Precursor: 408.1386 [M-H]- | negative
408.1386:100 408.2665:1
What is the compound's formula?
C17H18F3N7O2
MS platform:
Orbitrap ID-X
CE:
20% (normalized)
